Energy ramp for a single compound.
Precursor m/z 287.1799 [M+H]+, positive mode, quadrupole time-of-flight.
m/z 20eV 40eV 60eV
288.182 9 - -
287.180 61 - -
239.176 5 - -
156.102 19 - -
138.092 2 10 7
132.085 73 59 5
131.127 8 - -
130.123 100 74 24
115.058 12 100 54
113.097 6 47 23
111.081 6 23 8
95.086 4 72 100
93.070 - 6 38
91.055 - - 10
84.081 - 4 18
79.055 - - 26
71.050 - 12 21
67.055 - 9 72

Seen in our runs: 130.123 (C7H16NO+) tops the low-energy scan, 95.086 (C7H11+) tops the high-energy scan.
1. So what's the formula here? C14H26N2O2S
2. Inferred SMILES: CSC1CCC(NC(=O)NCCC2CCCCO2)C1
